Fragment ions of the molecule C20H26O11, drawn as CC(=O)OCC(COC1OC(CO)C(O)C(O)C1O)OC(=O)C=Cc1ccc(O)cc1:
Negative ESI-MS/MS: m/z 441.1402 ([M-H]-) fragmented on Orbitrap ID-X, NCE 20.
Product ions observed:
#mass/charge, Abund, label
441.1395, 100, C20H25O11-
381.1181, 68, C18H21O9-
163.0392, 65, C9H7O3-
145.0286, 56, C9H5O2-
399.1290, 13, C18H23O10-
59.0132, 6, C2H3O2-
119.0496, 2, C8H7O-
